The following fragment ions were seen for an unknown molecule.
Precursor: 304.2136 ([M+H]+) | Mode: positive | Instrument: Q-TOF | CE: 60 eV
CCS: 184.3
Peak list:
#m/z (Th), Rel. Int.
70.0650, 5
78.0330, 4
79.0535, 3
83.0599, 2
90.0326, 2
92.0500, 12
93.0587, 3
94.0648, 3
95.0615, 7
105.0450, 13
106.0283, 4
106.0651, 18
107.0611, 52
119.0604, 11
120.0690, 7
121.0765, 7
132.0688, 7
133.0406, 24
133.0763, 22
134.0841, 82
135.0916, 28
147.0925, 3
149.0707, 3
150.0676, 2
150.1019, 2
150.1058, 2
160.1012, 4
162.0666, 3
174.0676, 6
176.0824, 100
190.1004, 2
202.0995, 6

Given [M+H]+, one obtains M = 304.2136 - 1.0073 = 303.2063 Da.
Entry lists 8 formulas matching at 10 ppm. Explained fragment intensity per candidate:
C16H25N5O +1.4 ppm, 99%
C13H26FN5O2 -2.4 ppm, 32%
C14H30N3O2P -4.1 ppm, 30%
C11H25F4N5 +5.7 ppm, 26%
C13H29N5OS -9.8 ppm, 6%
Result: C16H25N5O explains the most MS/MS signal at +1.4 ppm, RDBE 7.
Interpretation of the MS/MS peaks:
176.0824 C9H10N3O+, loss of C7H16N2
135.0916 C8H11N2+, loss of C8H15N3O
134.0841 C8H10N2+, loss of C8H16N3O
133.0406 C7H5N2O+, loss of C9H21N3
107.0611 C6H7N2+, loss of C10H19N3O
Fragment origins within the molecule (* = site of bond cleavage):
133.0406 *C(=O)NCc1ccc(*)nc1
107.0611 *NCc1ccc(*)nc1
The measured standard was 3-(cyclopropylmethyl)-1-{[6-(4-methylpiperazin-1-yl)pyridin-3-yl]methyl}urea (C16H25N5O), SMILES C1CC1CNC(=O)NCc1ccc(N2CCN(C)CC2)nc1.
